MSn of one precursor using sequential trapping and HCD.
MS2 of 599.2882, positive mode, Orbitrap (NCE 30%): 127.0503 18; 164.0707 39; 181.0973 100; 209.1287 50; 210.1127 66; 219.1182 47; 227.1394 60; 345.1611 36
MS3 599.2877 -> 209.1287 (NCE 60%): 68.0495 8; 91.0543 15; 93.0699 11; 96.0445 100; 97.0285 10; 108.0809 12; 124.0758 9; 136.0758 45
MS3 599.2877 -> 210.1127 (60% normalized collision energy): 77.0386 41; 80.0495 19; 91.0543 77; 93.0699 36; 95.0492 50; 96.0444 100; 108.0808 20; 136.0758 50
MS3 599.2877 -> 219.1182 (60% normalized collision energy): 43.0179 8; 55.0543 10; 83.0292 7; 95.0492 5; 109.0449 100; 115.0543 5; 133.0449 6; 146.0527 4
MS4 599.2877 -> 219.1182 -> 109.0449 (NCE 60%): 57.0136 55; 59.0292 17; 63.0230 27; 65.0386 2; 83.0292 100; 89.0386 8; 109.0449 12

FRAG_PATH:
C31H40FN4O7+ -(C20H23FN2O5)-> C11H17N2O2+
C31H40FN4O7+ -(C20H24FN3O4)-> C11H16NO3+
C31H40FN4O7+ -(C17H24N4O6)-> C14H16FO+ -(C7H10O)-> C7H6F+
1. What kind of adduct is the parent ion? [M+H]+
2. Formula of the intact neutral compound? C31H39FN4O7
3. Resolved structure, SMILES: c1(F)ccc(CC(CC(=O)C(NC(=O)c2cc(C)on2)C(C)C)C(=O)NC(C=CC(=O)OCC)CC2CCNC2=O)cc1
4. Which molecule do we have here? Rupintrivir
